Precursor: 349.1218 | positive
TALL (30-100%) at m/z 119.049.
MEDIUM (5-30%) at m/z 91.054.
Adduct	[M+H]+
Neutral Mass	348.1144
Formula	C17H20N2O4S
Fragments	119.049 C8H7O+, 91.054 C7H7+
Smiles	COc1ccc(NC(=O)c2cccc(C)c2)cc1S(=O)(=O)N(C)C
Name	N-[3-(dimethylsulfamoyl)-4-methoxyphenyl]-3-methylbenzamide
Instrument	Bruker timsTOF Pro 2
Collision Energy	40 eV
Ccs	187.0
